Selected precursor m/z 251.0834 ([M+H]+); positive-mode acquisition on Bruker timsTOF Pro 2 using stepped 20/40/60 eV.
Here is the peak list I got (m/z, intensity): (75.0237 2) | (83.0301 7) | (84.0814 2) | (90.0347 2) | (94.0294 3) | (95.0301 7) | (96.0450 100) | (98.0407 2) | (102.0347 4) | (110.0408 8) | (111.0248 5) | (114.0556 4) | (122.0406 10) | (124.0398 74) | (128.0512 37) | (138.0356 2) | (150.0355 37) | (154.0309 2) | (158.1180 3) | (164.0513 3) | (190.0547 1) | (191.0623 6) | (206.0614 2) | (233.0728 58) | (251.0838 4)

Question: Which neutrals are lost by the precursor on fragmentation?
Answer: H2O (water) to 233.0728
Question: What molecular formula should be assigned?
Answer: C12H11FN2O3
Question: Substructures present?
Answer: amide, phenol, benzene ring, aryl fluoride
Question: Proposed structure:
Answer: Cc1cc(CC(=O)Nc2cc(F)ccc2O)no1
Question: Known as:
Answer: N-(5-fluoro-2-hydroxyphenyl)-2-(5-methyl-1,2-oxazol-3-yl)acetamide
